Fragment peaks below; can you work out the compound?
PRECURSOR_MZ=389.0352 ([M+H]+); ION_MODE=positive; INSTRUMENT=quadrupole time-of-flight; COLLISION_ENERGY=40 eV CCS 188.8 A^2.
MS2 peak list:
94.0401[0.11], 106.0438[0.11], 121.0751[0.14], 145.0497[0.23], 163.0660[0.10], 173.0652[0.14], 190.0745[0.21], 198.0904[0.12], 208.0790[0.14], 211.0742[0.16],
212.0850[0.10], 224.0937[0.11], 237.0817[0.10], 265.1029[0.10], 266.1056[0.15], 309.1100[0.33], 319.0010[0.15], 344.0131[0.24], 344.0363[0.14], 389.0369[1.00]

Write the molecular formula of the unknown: C15H13BrN6O2
Structure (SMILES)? NC(=O)Cn1cc(Nc2cc(Oc3ccccc3Br)ncn2)cn1
